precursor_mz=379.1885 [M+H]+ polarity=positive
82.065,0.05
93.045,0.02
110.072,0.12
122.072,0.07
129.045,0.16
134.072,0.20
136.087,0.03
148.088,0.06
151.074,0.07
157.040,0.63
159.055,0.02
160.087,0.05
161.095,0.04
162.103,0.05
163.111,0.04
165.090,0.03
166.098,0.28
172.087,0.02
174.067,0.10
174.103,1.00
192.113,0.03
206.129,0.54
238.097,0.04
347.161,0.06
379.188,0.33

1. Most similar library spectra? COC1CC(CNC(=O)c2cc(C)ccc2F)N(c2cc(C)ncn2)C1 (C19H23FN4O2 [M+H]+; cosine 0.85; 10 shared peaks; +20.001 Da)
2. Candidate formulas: C17H28F6S (-1.0 ppm), C20H22N6O2 (+2.1 ppm), C10H28F2N8OS2 (+4.4 ppm), C24H26O4 (-5.0 ppm), C21H31O2PS (+7.9 ppm); 80 CHNOPSFCl formulas within 10 ppm
3. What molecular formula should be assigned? C20H22N6O2
4. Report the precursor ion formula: C20H23N6O2+
5. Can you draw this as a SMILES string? COC1CC(CNC(=O)c2cnc3cnccc3c2)N(c2cc(C)ncn2)C1
6. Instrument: Bruker timsTOF Pro 2
7. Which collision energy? 40 eV
8. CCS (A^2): 197.7
